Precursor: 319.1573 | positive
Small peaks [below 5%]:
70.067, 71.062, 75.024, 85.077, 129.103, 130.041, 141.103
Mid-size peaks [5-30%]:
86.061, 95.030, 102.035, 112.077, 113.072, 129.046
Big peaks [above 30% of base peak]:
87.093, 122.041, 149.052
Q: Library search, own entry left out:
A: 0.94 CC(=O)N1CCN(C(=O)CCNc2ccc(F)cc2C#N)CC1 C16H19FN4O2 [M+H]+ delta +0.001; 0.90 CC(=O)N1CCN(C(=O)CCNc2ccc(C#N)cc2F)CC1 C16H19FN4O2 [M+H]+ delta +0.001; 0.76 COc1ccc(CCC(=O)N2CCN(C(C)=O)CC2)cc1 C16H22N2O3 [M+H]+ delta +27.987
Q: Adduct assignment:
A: [M+H]+
Q: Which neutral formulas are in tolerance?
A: C15H26O5S (-0.2 ppm), C16H19FN4O2 (+2.6 ppm), C16H28ClO2P (-4.8 ppm), C19H18N4O (+6.2 ppm), C9H24F2N6S2 (+8.9 ppm); 36 CHNOPSFCl formulas within 10 ppm
Q: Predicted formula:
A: C16H19FN4O2
Q: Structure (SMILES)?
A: CC(=O)N1CCN(C(=O)CCNc2cccc(F)c2C#N)CC1
Q: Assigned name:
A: 2-{[3-(4-acetylpiperazin-1-yl)-3-oxopropyl]amino}-6-fluorobenzonitrile
Q: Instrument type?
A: Bruker timsTOF Pro 2
Q: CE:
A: 60 eV
Q: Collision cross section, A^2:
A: 167.6
